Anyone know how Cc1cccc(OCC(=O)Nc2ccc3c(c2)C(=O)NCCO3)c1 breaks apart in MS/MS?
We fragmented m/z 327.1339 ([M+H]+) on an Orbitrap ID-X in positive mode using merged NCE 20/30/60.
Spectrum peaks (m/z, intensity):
intense (above 30% of base peak): 91.0541 [C7H7+] / 121.0647 [C8H9O+] / 191.0816 [C10H11N2O2+] / 327.1342 [C18H19N2O4+]
moderate (5-30%): 70.0287 [C3H4NO+] / 93.0698 [C7H9+] / 95.0490 [C6H7O+] / 109.0648 [C7H9O+] / 119.0603 [C7H7N2+] / 120.0444 [C7H6NO+] / 148.0393 [C8H6NO2+] / 149.0471 [C8H7NO2+] / 179.0817 [C9H11N2O2+] / 219.0767 [C11H11N2O3+] / 220.0845 [C11H12N2O3+]
faint (below 5%): 122.0599 [C7H8NO+] / 146.0600 [C9H8NO+] / 174.0552 [C10H8NO2+] / 176.0344 [C9H6NO3+] / 178.0738 [C9H10N2O2+]
